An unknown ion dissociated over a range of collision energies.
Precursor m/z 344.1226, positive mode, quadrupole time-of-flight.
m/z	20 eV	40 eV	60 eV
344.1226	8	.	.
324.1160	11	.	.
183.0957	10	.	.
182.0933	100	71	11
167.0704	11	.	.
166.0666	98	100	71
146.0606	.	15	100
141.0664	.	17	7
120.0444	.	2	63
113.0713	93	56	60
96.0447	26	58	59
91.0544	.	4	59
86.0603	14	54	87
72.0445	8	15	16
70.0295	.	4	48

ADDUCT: [M+H]+
FORMULA: C15H16F3N3O3
SMILES: Cc1noc(C)c1NC(=O)NCCOc1ccccc1C(F)(F)F
NAME: 3-(3,5-dimethyl-1,2-oxazol-4-yl)-1-{2-[2-(trifluoromethyl)phenoxy]ethyl}urea
